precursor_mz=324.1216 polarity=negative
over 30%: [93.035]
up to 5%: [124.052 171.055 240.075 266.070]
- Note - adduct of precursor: [M-H]-
- Determine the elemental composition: C15H15N7O2
- Deduced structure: CC(NC(=O)c1cnc(Oc2ccccc2)cn1)c1nnnn1C
- MS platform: Bruker timsTOF Pro 2
- Energy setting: 40 eV
- Collision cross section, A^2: 183.9
